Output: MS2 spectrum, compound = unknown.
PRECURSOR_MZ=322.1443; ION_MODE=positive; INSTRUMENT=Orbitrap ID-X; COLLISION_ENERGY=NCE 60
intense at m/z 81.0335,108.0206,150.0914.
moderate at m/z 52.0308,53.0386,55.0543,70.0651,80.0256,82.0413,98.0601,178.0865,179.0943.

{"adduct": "[M+H]+", "formula": "C20H19NO3", "groups": "amide; benzene ring; pyrrolidine; furan", "smiles": "c1cc(COc2cccc3ccccc23)oc1C(=O)N1CCCC1"}
